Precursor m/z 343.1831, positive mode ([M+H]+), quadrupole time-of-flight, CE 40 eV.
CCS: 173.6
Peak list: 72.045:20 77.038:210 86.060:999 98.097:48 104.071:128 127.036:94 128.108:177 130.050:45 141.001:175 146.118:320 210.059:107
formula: C17H24F2N2O3
smiles: CC(O)CC1COCCN1C(=O)NCC(C)c1ccc(F)cc1F
